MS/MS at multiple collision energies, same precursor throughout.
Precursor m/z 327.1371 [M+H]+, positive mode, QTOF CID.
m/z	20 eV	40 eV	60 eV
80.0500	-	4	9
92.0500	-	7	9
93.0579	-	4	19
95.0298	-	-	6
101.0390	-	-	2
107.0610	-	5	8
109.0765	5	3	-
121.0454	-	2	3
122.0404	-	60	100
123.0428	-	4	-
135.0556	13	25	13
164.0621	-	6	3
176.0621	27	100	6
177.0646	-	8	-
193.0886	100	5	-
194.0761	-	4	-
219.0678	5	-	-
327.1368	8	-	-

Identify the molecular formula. C16H15FN6O. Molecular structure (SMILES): O=C(NCc1ccncc1)NCc1nc(-c2ccc(F)cc2)n[nH]1. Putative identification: 3-{[3-(4-fluorophenyl)-1H-1,2,4-triazol-5-yl]methyl}-1-[(pyridin-4-yl)methyl]urea.
